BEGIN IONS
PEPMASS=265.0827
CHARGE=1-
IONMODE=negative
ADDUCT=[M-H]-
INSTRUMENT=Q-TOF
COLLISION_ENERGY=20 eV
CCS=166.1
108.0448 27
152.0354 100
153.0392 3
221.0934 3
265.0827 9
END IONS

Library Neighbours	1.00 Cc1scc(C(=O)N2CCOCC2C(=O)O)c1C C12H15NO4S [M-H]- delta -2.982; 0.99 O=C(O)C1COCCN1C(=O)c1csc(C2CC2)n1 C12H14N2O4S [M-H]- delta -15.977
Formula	C12H14N2O5
Fragments	152.0354 C7H6NO3-; 108.0448 C6H6NO-
Groups	carboxylic acid, amide, morpholine
Smiles	C(=O)(O)C1COCCN1C(=O)c1coc(C2CC2)n1
Name	4-(2-cyclopropyl-1,3-oxazole-4-carbonyl)morpholine-3-carboxylic acid
